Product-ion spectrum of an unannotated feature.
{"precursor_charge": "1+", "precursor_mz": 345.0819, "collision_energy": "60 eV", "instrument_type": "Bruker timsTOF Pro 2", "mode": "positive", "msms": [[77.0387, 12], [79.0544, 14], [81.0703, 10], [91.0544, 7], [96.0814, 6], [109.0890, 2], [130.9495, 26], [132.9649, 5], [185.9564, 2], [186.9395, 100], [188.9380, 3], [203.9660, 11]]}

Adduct [M+H]+ -> M = 345.0819 - 1.0073 = 344.0746 Da
Elemental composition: C14H21BrN2O3, +3.1 ppm, RDBE 5.
Identify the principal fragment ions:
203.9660 C6H7BrNO2+, loss of C8H15NO
186.9395 C6H4BrO2+, loss of C8H18N2O
130.9495 C4H4Br+, loss of C10H18N2O3
91.0544 C7H7+, loss of C7H15BrN2O3
81.0703 C6H9+, loss of C8H13BrN2O3
79.0544 C6H7+, loss of C8H15BrN2O3
77.0387 C6H5+, loss of C8H17BrN2O3
Matched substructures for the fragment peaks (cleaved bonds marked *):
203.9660 *NC(=O)c1cc(C)c(Br)o1
186.9395 *C(=O)c1cc(C)c(Br)o1
Output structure C(CO)C1(NC(=O)c2cc(C)c(Br)o2)CCN(C)CC1, formula C14H21BrN2O3.
